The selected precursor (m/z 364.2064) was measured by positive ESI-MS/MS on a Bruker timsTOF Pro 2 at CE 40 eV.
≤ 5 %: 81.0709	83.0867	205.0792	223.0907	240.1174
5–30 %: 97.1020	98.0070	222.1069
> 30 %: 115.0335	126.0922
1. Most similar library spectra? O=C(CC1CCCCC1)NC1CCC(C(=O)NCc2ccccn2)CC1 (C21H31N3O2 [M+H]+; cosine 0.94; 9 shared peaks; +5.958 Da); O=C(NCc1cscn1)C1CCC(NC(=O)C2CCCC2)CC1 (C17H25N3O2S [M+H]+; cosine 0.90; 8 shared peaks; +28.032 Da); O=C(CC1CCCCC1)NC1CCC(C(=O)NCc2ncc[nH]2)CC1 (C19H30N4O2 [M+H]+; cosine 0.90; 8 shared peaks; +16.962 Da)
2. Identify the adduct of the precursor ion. [M+H]+
3. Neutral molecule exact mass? 363.1980
4. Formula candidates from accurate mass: C12H29N9S2 (+1.1 ppm), C19H29N3O2S (+3.0 ppm), C16H31Cl2N5 (+9.6 ppm); 39 CHNOPSFCl formulas within 10 ppm
5. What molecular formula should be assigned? C19H29N3O2S
6. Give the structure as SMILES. O=C(CC1CCCCC1)NC1CCC(C(=O)NCc2cscn2)CC1
